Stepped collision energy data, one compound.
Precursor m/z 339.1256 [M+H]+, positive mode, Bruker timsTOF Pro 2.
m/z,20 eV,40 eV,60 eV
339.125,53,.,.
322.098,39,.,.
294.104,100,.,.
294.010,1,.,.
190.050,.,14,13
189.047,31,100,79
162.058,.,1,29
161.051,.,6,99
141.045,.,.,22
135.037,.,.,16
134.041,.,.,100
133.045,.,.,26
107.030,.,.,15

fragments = 322.098 C18H13FN3O2+; 294.104 C17H13FN3O+; 189.047 C10H6FN2O+; 161.051 C9H6FN2+; 141.045 C9H5N2+; 107.030 C7H4F+
formula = C18H15FN4O2
smiles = C(N)(=O)Cc1ccc(NC(=O)c2ccc(-n3cccn3)c(F)c2)cc1
